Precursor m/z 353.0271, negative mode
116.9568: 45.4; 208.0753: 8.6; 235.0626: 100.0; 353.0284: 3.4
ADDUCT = [M-H]-
FORMULA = C17H11ClN4OS
SMILES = O=C(Nc1ccc(-c2nc3ccncc3[nH]2)cc1)c1cc(Cl)cs1
INSTRUMENT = Orbitrap ID-X
COLLISION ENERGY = 45% (normalized)
